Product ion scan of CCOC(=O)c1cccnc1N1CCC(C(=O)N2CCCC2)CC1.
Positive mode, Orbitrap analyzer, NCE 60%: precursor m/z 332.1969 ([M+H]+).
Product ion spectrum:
55.0543  28.3 [C4H7+]
72.0808  25.0 [C4H10N+]
98.0601  33.4 [C5H8NO+]
133.0398  72.4 [C7H5N2O+]
151.0503  25.0 [C7H7N2O2+]
159.0555  21.9 [C9H7N2O+]
166.1228  44.8 [C10H16NO+]
169.0762  69.0 [C11H9N2+]
185.0712  15.9 [C11H9N2O+]
187.0868  100.0 [C11H11N2O+]
197.0711  20.0 [C12H9N2O+]
215.0818  31.4 [C12H11N2O2+]
